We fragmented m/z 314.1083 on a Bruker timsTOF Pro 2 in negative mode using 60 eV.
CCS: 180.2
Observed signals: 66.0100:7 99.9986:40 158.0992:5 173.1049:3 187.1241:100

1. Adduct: [M-H]-
2. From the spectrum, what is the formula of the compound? C15H17N5OS
3. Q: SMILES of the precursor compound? C(CNC(=O)Nc1nncs1)c1c[nH]c2c(CC)cccc12
